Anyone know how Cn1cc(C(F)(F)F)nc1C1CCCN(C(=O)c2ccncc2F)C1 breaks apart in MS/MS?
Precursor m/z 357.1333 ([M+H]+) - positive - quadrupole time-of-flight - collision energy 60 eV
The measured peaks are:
large: 96.0246 [C5H3FN+] 124.0196 [C6H3FNO+]
medium: 69.0142 76.0186 [C5H2N+] 98.0403 [C5H5FN+] 157.0573 [C7H7F2N2+] 163.0480 [C6H6F3N2+] 175.0867 [C10H11N2O+] 177.0633 [C7H8F3N2+] 189.0637 [C8H8F3N2+] 195.0931 [C10H12FN2O+] 197.0884 [C10H11F2N2+] 201.0634 [C9H8F3N2+] 202.0714 [C9H9F3N2+] 203.0787 [C9H10F3N2+] 217.0953
CCS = 174.3
